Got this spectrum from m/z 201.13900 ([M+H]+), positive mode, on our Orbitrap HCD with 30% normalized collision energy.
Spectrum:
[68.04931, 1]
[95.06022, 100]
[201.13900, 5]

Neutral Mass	200.1313
Candidate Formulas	C13H16N2 (+1.9 ppm), C10H17FN2O (-3.8 ppm)
Formula	C13H16N2
Fragments	95.06022 C5H7N2+
Rdbe	7
Class	Benzenoids > Benzene and substituted derivatives > Xylenes
Smiles	Cc1cccc(C(C)c2cnc[nH]2)c1C
Name	4-[(1S)-1-(2,3-dimethylphenyl)ethyl]-1H-imidazole
